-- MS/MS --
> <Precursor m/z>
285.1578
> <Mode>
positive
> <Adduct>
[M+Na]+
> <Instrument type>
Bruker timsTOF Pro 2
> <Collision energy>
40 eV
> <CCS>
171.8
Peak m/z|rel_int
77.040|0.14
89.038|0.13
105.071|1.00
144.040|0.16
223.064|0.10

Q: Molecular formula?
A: C15H22N2O2
Q: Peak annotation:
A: 105.071 C8H9+, 89.038 C7H5+, 77.040 C6H5+
Q: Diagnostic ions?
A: 77.040 = phenyl
Q: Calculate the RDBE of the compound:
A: 6
Q: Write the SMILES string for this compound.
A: CCCCc1ccc(CC(=O)NC(C)C(N)=O)cc1
